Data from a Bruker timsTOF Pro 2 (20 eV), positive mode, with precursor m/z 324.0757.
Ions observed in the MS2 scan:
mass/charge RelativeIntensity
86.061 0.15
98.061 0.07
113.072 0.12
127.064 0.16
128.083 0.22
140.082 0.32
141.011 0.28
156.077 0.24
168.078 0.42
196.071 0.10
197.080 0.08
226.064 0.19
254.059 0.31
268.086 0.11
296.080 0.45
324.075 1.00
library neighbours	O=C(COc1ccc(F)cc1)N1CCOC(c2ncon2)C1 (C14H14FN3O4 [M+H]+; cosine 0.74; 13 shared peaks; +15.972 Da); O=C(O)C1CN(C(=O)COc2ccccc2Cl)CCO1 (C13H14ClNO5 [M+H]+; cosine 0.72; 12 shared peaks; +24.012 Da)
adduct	[M+H]+
neutral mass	323.0673
candidate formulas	C8H18FNO9S (-0.6 ppm), C14H14ClN3O4 (+3.5 ppm), C8H12F2N7O3P (-7.1 ppm), C10H10FN9OS (-8.9 ppm); 79 CHNOPSFCl formulas within 10 ppm
formula	C14H14ClN3O4
groups	amide; benzene ring; morpholine; aryl chloride
name	2-(2-chlorophenoxy)-1-[2-(1,2,4-oxadiazol-3-yl)morpholin-4-yl]ethan-1-one
smiles	O=C(COc1ccccc1Cl)N1CCOC(c2ncon2)C1
